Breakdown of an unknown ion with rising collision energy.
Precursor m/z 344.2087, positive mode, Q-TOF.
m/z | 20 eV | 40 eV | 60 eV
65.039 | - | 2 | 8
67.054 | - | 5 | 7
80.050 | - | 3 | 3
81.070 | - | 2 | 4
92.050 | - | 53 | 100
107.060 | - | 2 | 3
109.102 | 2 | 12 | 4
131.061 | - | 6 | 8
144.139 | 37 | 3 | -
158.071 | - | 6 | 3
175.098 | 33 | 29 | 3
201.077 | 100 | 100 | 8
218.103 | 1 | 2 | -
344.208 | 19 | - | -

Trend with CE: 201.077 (C10H9N4O+) dominant early, 92.050 (C6H6N+) dominant late.
{"adduct": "[M+H]+", "fragments": "201.077 C10H9N4O+, 175.098 C9H11N4+, 144.139 C8H18NO+, 109.102 C8H13+, 92.050 C6H6N+", "formula": "C18H25N5O2", "smiles": "O=C(NCC1(CCO)CCCC1)Nc1ccn(Cc2ccccn2)n1"}
